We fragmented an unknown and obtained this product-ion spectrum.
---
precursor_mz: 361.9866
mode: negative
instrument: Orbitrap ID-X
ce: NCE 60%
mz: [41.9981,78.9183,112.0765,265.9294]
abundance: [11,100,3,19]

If [M-H]- is correct, the neutral compound is 361.9866 + 1.0073 = 362.9939 Da.
Elemental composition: C13H15BrFNO3S, -0.4 ppm, RDBE 6.
So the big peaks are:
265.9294 C7H6BrFNO2S-, loss of C6H8O
78.9183 Br-, loss of C13H14FNO3S; bromide
41.9981 CNO-, loss of C12H14BrFO2S; cyanate
These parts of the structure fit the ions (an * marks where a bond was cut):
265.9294 *NS(=O)(=O)c1cc(C)c(F)c(Br)c1
In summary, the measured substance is Cc1cc(S(=O)(=O)NC(=O)C2CC2(C)C)cc(Br)c1F, of composition C13H15BrFNO3S.
